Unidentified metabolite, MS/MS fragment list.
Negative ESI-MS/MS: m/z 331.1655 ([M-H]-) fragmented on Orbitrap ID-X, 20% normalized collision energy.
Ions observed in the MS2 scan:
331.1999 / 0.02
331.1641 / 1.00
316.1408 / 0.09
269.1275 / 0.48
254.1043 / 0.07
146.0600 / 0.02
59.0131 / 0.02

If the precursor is [M-H]-, then M = 331.1655 + 1.0073 = 332.1728 Da.
My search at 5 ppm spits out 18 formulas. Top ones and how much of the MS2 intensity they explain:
C15H28ClF3O2 -0.7 ppm, 98%
C18H24N2O4 -2.5 ppm, 100%
C9H26FN6O4P -2.8 ppm, 98%
m/z 146.0600 is explained by C18H24N2O4 as C9H8NO-; no subformula of C15H28ClF3O2 matches it.
Note: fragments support C18H24N2O4 best. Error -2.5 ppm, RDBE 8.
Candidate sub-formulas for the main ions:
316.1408 C17H20N2O4-, loss of a methyl radical (CH3)
269.1275 C16H17N2O2-, loss of C2H6O2
254.1043 C15H14N2O2-, loss of C3H9O2
Substructure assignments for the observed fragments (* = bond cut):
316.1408 *Oc1ccc2cc(C(=O)NCC3(OCCO)CCCC3)[nH]c2c1
269.1275 *C1(CNC(=O)c2cc3ccc(OC)cc3[nH]2)CCCC1
Hence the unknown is COc1ccc2cc(C(=O)NCC3(OCCO)CCCC3)[nH]c2c1, corresponding to C18H24N2O4.
